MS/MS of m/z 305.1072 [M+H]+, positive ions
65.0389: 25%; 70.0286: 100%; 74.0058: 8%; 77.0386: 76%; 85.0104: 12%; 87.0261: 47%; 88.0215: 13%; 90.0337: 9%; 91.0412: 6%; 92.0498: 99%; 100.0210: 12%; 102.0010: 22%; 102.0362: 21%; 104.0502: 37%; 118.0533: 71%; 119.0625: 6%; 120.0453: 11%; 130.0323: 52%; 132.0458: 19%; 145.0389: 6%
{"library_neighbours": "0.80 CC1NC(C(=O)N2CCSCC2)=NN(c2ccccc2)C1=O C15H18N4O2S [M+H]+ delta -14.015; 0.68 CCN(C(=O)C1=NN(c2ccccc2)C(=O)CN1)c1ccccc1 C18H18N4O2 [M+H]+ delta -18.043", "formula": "C14H16N4O2S", "rdbe": "9", "smiles": "O=C(C1=NN(c2ccccc2)C(=O)CN1)N1CCSCC1", "instrument": "Bruker timsTOF Pro 2", "collision_energy": "60 eV", "ccs": "172.4"}
